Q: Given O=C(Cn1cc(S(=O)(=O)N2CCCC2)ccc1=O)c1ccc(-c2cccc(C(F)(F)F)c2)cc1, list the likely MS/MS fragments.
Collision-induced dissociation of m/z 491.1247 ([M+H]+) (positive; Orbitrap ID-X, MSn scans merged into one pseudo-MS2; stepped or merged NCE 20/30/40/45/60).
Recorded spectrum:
strong (>30%): 70.0648 [C4H8N+] 152.0621 [C12H8+] 201.0513 [C13H7F2+] 235.0733 [C14H10F3+] 249.0525 [C14H8F3O+]
medium (5-30%): 221.0576 [C13H8F3+] 344.0900 491.1242 [C24H22F3N2O4S+]
